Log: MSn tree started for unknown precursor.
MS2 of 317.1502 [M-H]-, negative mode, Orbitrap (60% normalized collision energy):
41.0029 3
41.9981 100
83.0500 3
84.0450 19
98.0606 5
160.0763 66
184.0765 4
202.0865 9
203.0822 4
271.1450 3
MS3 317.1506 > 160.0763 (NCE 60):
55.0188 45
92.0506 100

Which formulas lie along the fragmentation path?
C17H21N2O4- -(C7H11NO3)-> C10H10NO-
formula	C17H22N2O4
smiles	O=C(NC1(CO)CCOCC1)c1cccc(N2CCCC2=O)c1
